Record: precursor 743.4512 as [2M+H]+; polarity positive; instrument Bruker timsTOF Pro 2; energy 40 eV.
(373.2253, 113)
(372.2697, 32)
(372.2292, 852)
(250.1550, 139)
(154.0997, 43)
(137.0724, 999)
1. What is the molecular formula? C21H29N3O3
2. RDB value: 9
3. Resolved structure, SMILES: C(NC(=O)c1cn(C)nc1CC)C1(c2ccc(OCC)cc2)CCOCC1
